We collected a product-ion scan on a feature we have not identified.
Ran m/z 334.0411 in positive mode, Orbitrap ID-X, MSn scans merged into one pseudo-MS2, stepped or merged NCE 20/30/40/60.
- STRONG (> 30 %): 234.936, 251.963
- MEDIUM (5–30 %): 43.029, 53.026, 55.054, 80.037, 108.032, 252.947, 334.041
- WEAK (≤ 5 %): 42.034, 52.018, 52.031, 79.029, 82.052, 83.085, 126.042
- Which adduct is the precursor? [M+H]+
- exact_mass_neutral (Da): 333.0338
- Formula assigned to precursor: C11H17IN3O+
- What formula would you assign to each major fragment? 251.963 C5H7IN3O+, 234.936 C5H4IN2O+, 108.032 C5H4N2O+, 80.037 C4H4N2+, 55.054 C4H7+
- How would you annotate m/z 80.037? C4H4N2+
- Which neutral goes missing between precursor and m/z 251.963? C6H10
- Based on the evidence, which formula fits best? C11H16IN3O
- Compute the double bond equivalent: 5
- Detected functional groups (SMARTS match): amide, pyrazole
- What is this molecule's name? N-cyclohexyl-4-iodo-1-methyl-1H-pyrazole-3-carboxamide
- Propose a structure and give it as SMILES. Ic1cn(C)nc1C(=O)NC1CCCCC1
